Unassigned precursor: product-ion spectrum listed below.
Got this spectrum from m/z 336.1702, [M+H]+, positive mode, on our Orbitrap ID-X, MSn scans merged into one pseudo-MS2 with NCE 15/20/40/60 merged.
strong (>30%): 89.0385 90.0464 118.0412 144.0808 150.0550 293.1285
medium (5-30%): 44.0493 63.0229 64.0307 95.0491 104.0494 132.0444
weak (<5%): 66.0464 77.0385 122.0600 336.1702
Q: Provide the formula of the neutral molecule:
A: C20H21N3O2
Q: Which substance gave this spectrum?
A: Tubastatin A
Q: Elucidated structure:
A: CN1CCc2c(c3ccccc3n2Cc2ccc(C(=O)NO)cc2)C1
